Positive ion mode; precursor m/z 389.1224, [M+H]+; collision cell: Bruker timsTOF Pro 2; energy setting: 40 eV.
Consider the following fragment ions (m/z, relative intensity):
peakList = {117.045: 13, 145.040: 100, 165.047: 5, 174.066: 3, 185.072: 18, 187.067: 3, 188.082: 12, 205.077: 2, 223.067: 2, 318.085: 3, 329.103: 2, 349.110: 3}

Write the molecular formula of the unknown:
C19H15F3N4O2
Calc. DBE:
13
Substructures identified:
amide, lactam, benzene ring, pyridine, piperazine, imidazole, trifluoromethyl
Compound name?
4-{imidazo[1,2-a]pyridine-7-carbonyl}-3-[2-(trifluoromethyl)phenyl]piperazin-2-one
In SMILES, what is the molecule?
O=C1NCCN(C(=O)c2ccn3ccnc3c2)C1c1ccccc1C(F)(F)F
